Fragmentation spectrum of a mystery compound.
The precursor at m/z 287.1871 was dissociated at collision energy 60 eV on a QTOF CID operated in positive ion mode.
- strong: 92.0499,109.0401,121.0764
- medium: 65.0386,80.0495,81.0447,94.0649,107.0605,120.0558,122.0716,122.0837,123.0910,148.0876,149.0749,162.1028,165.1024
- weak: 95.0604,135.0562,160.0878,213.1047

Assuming [M+H]+, what neutral mass results? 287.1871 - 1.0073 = 286.1798 Da.
Note: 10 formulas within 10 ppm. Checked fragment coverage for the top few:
C16H22N4O +1.6 ppm, 95%
C14H27N2O2P -4.2 ppm, 87%
C9H19FN10 +7.0 ppm, 82%
Fragment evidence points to C16H22N4O; deviation +1.6 ppm, 8 rings plus double bonds.
Identify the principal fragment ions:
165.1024 C9H13N2O+, loss of C7H10N2
148.0876 C8H10N3+, loss of C8H13NO
122.0837 C7H10N2+, loss of C9H13N2O
121.0764 C7H9N2+, loss of C9H14N2O
109.0401 C5H5N2O+, loss of C11H18N2
92.0499 C6H6N+, loss of C10H17N3O
81.0447 C4H5N2+, loss of C12H18N2O
Annotated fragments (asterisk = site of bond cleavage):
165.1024 *C(=O)c1cc(C(C)(C)C)nn1C
122.0837 *N(C)c1ncccc1C
121.0764 *N(C)c1ncccc1C
109.0401 *C(=O)c1cc(*)nn1C
Confirmed: Cc1cccnc1N(C)C(=O)c1cc(C(C)(C)C)nn1C (C16H22N4O).
